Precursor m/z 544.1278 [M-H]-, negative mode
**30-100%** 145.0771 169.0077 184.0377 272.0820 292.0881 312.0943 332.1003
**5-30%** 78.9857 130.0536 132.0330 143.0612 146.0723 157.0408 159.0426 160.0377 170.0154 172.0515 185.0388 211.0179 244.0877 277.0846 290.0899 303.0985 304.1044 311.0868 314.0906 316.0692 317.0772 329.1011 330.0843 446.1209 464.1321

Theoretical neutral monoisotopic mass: 545.1345
Which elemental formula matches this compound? C25H22F3N5O4S
Elemental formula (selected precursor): C25H21F3N5O4S-
Going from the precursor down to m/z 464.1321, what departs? CH4O2S
Rings/DBs: 16
Moieties: amide, sulfone, benzene ring, pyridine, pyrazole, trifluoromethyl
What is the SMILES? Cc1c(-c2ccnn2C)cc(C(=O)NCc2ccc(S(C)(=O)=O)cn2)c(=O)n1-c1cccc(C(F)(F)F)c1
Instrument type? Orbitrap ID-X
Energy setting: NCE 60%
